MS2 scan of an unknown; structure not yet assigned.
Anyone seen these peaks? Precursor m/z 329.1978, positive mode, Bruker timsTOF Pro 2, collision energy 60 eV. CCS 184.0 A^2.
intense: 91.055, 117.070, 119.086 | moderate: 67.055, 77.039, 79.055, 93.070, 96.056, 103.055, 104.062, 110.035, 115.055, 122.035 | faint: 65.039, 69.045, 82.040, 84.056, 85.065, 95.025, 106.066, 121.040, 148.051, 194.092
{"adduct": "[M+H]+", "neutral_mass": "328.1899", "precursor_ion": "C18H25N4O2+", "fragments": "119.086 C9H11+; 117.070 C9H9+; 110.035 C4H4N3O+; 103.055 C8H7+; 91.055 C7H7+", "diagnostic_ions": "91.055 = benzyl/tropylium, 77.039 = phenyl", "formula": "C18H24N4O2", "rdbe": "9", "groups": "urea; benzene ring; pyrazole", "smiles": "Cc1cccc(CCNC(=O)Nc2cnn(CC3CCCO3)c2)c1"}
